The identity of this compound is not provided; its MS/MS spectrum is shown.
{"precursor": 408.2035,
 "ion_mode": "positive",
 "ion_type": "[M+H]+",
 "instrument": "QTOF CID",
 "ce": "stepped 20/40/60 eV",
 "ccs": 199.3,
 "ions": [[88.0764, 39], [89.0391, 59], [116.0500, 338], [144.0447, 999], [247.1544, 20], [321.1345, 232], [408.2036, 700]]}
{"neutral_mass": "407.1957", "precursor_ion": "C22H26N5O3+", "fragments": "321.1345 C18H17N4O2+, 144.0447 C9H6NO+, 116.0500 C8H6N+, 89.0391 C7H5+, 88.0764 C4H10NO+", "neutral_losses": "C4H9NO (morpholine) to 321.1345", "formula": "C22H25N5O3", "rdbe": "13", "groups": "amide; nitrile; benzene ring; piperidine; morpholine; pyrazole", "smiles": "Cc1cc(C#N)ccc1C(=O)N1CCCC(c2n[nH]cc2C(=O)N2CCOCC2)C1"}
